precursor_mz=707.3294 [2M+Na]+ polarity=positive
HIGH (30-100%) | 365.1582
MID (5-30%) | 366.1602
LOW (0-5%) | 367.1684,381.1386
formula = C18H22N4O3
rdbe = 10
instrument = Bruker timsTOF Pro 2
collision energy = 20 eV
ccs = 248.2
